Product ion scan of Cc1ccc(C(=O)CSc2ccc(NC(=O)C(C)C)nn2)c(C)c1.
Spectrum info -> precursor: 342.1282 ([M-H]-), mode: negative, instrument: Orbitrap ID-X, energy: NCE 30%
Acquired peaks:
151.992 25.8 <C5H2N3OS->
164.082 10.8 <C8H10N3O->
195.046 44.9
209.062 100.0
266.092 20.5
272.085 31.4 <C14H14N3OS->
342.127 9.2 <C18H20N3O2S->
